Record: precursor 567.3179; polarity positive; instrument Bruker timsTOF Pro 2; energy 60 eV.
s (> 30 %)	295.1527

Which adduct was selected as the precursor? [2M+Na]+
How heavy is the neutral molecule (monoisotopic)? 272.1637
Molecular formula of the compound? C15H20N4O
